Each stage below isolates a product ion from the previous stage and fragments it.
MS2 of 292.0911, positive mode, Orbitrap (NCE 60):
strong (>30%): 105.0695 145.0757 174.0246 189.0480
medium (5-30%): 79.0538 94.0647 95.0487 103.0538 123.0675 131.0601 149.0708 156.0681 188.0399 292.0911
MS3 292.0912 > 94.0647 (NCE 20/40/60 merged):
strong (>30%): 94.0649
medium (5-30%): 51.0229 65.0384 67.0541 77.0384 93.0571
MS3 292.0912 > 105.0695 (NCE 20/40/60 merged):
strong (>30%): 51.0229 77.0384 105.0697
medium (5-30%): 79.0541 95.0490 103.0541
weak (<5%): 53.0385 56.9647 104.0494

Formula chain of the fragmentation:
C17H14N3S+ -(C11H6N2S)-> C6H8N+
1. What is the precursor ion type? [M+H-2H2O]+
2. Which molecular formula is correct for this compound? C17H17N3O2S
3. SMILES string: Cn1cccc1C(O)CNC(=O)c1csc(-c2ccccc2)n1
